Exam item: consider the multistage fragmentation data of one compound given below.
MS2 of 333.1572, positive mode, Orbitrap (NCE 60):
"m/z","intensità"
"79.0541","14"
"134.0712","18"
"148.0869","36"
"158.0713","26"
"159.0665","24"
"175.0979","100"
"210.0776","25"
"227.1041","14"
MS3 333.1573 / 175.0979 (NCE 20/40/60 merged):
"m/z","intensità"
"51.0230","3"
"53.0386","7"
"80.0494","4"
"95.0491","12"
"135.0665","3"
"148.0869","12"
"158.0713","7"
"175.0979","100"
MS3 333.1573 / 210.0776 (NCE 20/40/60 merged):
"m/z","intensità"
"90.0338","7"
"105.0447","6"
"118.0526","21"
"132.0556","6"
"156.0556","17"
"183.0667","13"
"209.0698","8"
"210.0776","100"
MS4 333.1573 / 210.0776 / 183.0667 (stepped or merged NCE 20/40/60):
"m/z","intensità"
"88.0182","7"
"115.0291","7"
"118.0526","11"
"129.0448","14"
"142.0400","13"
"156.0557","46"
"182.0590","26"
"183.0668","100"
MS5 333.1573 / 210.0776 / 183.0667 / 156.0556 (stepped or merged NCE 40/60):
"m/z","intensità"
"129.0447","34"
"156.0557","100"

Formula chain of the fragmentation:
C17H17N8+, minus C6H9N3 gives C11H8N5+, minus CHN gives C10H7N4+, minus CHN gives C9H6N3+
Adduct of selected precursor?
[M+H]+
Candidate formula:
C17H16N8
Give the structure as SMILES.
c1cc(Nc2cc(C3CC3)[nH]n2)nc(Nc2ccc3nc[nH]c3c2)n1
Title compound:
2-N-(1H-benzimidazol-5-yl)-4-N-(3-cyclopropyl-1H-pyrazol-5-yl)pyrimidine-2,4-diamine
